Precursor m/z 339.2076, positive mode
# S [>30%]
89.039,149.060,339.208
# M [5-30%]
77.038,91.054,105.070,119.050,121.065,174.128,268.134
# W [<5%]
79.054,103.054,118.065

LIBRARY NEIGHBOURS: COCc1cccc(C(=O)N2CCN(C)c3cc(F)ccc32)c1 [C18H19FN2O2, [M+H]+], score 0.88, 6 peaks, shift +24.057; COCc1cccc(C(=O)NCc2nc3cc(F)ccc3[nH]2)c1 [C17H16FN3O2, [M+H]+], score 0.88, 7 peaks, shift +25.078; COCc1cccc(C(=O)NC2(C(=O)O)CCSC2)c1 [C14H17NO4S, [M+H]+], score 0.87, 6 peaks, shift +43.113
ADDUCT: [M+H]+
NEUTRAL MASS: 338.1994
FORMULA: C21H26N2O2
PRECURSOR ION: C21H27N2O2+
SMILES: COCc1cccc(C(=O)NCc2ccccc2CN2CCCC2)c1
NAME: 3-(methoxymethyl)-N-({2-[(pyrrolidin-1-yl)methyl]phenyl}methyl)benzamide
INSTRUMENT: Bruker timsTOF Pro 2
COLLISION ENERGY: 20/40/60 eV combined
CCS: 185.9
